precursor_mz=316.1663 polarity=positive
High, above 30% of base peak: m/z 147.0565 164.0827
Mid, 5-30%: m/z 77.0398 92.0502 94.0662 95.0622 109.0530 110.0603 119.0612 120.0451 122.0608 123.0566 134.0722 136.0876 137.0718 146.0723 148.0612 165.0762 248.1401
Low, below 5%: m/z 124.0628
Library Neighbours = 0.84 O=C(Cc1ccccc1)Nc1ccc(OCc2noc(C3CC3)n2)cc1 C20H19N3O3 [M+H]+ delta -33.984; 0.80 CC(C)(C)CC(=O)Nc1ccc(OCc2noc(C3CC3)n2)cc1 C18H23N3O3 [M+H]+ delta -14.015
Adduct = [M+H]+
Formula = C17H21N3O3
Groups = amide; benzene ring
Smiles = CCCCC(=O)Nc1ccc(OCc2noc(C3CC3)n2)cc1
Name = N-{4-[(5-cyclopropyl-1,2,4-oxadiazol-3-yl)methoxy]phenyl}pentanamide
Instrument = Bruker timsTOF Pro 2
Collision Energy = 40 eV
Ccs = 186.1
